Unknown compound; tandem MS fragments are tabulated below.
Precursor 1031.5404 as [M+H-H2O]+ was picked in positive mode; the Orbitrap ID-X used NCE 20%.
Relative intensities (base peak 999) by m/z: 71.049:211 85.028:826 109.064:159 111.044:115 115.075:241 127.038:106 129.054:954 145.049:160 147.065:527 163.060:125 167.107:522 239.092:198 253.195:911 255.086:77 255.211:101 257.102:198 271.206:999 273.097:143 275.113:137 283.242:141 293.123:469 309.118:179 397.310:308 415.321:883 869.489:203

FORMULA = C51H84O22
GROUPS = alcohol; glycoside; steroid-type tetracycle
SMILES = CC(CCC1(O)OC2CC3C4CC=C5CC(OC6OC(CO)C(OC7OC(C)C(O)C(O)C7O)C(O)C6OC6OC(C)C(O)C(O)C6O)CCC5(C)C4CCC3(C)C2C1C)COC1OC(CO)C(O)C(O)C1O
REPORTED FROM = Tribulus terrestris, Trigonella foenum-graecum, Asparagus officinalis and others
